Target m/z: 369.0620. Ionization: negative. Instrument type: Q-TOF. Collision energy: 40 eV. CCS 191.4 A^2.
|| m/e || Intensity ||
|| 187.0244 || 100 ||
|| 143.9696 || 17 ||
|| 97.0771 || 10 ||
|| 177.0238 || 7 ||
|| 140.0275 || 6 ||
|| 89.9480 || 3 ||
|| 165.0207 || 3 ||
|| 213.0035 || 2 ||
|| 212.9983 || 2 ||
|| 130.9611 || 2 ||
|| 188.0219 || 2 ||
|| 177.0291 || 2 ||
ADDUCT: [M-H]-
FORMULA: C15H19ClN4OS2
FRAGMENTS: 143.9696 C3H2N3S2-, 140.0275 C7H7ClN-
SMILES: Cc1ccc(NC(=O)CSc2nnc(NCC(C)C)s2)c(Cl)c1
